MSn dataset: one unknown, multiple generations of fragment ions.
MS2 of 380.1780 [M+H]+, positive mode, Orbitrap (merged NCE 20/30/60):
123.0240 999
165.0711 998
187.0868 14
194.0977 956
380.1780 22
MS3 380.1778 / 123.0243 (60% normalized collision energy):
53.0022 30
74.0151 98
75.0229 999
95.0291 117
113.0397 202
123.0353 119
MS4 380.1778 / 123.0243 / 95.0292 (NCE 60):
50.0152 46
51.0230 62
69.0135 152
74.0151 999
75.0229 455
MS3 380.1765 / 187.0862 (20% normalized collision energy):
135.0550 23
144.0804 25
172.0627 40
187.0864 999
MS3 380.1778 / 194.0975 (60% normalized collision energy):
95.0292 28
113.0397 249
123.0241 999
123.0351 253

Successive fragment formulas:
C22H23FN3O2+, minus C15H19N3O gives C7H4FO+, minus CO gives C6H4F+
C22H23FN3O2+, minus C11H12FNO gives C11H11N2O+
C22H23FN3O2+, minus C11H10N2O gives C11H13FNO+
1. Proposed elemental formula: C22H22FN3O2
2. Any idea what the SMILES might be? C1CN(CCCC(=O)c2ccc(F)cc2)CC=C1n1c(=O)[nH]c2ccccc21
3. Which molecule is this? droperidol
